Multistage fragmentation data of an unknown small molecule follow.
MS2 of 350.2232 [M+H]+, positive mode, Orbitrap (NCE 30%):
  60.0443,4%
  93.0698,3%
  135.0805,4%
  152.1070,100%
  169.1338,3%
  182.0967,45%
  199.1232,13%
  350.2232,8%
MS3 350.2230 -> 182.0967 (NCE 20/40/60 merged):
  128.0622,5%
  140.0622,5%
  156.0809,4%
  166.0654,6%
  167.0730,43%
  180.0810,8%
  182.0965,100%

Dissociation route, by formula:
C22H28N3O+ -(C9H16N2O)-> C13H12N+
Q: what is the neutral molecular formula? C22H27N3O
Report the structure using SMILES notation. CC(NC(=O)CC1CC2CCC(C1)N2)c1ccc(-c2ccncc2)cc1
